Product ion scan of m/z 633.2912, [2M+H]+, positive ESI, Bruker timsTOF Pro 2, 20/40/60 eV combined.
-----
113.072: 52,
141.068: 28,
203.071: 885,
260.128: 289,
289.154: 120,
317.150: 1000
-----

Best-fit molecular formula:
C17H20N2O4
Can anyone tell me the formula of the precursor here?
C34H41N4O8+
Functional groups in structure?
amide; lactam; methoxy; benzene ring; piperazine; furan
Compound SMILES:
COc1cc(C)cc2c(C)c(C(=O)N3CC(=O)NC(C)C3)oc12
